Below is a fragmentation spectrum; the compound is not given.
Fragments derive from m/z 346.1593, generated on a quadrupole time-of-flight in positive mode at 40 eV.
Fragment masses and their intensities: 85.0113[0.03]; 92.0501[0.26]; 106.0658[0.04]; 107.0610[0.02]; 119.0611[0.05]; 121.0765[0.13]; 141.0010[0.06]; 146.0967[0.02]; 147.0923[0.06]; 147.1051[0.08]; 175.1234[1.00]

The [M+H]+ assignment implies a neutral mass of 346.1593 - 1.0073 = 345.1520 Da.
Accurate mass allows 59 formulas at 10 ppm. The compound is C18H23N3O2S (+2.7 ppm, 9 rings plus double bonds).
Reading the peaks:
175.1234 C11H15N2+, loss of C7H9NO2S
147.1051 C10H13N+, loss of C8H11N2O2S
147.0923 C9H11N2+, loss of C9H13NO2S
141.0010 C6H5O2S+, loss of C12H19N3
121.0765 C7H9N2+, loss of C11H15NO2S
119.0611 C7H7N2+, loss of C11H17NO2S
106.0658 C7H8N+, loss of C11H16N2O2S
92.0501 C6H6N+, loss of C12H18N2O2S
85.0113 C4H5S+, loss of C14H19N3O2
So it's CSc1ccc(C(=O)N(C)C2CCN(Cc3ccncc3)CC2)o1, which fits C18H23N3O2S.
